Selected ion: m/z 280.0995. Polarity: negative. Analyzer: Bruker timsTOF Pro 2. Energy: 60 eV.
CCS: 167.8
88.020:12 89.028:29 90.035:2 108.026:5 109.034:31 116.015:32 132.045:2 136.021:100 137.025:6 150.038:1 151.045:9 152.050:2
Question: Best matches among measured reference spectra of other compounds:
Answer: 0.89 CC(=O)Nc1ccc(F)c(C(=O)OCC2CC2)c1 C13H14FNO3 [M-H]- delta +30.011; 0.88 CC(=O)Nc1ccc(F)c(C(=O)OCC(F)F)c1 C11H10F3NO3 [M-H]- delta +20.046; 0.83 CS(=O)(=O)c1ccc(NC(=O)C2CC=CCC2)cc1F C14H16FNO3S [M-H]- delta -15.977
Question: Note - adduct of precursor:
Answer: [M-H]-
Question: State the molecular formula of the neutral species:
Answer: C14H16FNO4
Question: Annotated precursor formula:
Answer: C14H15FNO4-
Question: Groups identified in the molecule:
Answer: ester; amide; benzene ring; aryl fluoride
Question: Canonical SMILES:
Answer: CC(=O)Nc1ccc(F)c(C(=O)OCC2(C)COC2)c1
Question: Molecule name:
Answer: (3-methyloxetan-3-yl)methyl 5-acetamido-2-fluorobenzoate
